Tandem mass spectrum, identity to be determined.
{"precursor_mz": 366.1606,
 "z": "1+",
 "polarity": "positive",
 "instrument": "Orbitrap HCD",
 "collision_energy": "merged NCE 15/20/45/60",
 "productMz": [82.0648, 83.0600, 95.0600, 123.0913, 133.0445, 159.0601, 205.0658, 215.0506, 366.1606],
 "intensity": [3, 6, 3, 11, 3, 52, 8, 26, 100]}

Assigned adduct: [M+H]+. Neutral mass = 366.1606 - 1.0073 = 365.1533 Da.
Taking C21H20FN3O2 from the 35 candidates at 5 ppm (-1.7 ppm error, RDBE 13).
Key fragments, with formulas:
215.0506 C13H8FO2+, loss of C8H13N3
159.0601 C11H8F+, loss of C10H13N3O2
123.0913 C7H11N2+, loss of C14H10FNO2
83.0600 C4H7N2+, loss of C17H14FNO2
Substructure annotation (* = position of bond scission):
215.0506 *C(=O)c1cccc(Oc2ccc(F)cc2)c1
83.0600 *n1ccnc1C
Answer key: 1-({1-[3-(4-fluorophenoxy)benzoyl]azetidin-3-yl}methyl)-2-methyl-1H-imidazole (C21H20FN3O2); SMILES Cc1nccn1CC1CN(C(=O)c2cccc(Oc3ccc(F)cc3)c2)C1
